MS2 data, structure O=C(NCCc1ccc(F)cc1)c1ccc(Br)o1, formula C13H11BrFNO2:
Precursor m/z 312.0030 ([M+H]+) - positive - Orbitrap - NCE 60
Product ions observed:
strong (>30%): 103.0538 123.0600 172.9231
medium (5-30%): 95.0488
